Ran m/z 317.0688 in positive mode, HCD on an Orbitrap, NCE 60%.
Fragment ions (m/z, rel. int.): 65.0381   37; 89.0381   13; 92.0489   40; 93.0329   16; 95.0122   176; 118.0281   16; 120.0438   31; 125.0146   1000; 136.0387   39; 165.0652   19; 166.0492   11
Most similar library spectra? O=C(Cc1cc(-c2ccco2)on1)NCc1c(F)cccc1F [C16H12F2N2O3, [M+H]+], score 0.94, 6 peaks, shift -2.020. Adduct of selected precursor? [M+H]+. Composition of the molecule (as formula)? C16H13ClN2O3. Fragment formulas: 136.0387 C7H6NO2+; 125.0146 C7H6Cl+; 120.0438 C7H6NO+; 92.0489 C6H6N+. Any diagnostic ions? 125.0146 = chlorobenzyl. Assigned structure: O=C(Cc1ccccc1Cl)NCc1cc(-c2ccco2)on1.
